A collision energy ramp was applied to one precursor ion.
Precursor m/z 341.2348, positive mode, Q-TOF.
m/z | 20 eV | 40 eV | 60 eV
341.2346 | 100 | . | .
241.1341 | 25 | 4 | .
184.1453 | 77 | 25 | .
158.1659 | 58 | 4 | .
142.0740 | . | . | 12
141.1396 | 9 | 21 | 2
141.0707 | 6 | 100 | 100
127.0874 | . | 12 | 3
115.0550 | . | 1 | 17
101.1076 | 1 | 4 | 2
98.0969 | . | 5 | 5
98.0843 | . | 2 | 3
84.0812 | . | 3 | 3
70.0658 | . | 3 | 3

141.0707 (C11H9+) becomes the base peak at high energy, while 341.2346 (C20H29N4O+) holds that role at low energy.
ADDUCT	[M+H]+
FRAGMENTS	241.1341 C15H17N2O+, 184.1453 C9H18N3O+, 158.1659 C8H20N3+, 141.1396 C8H17N2+, 141.0707 C11H9+, 127.0874 C6H11N2O+
FORMULA	C20H28N4O
SMILES	CC(CN1CCN(C)CC1)NC(=O)NCc1cccc2ccccc12
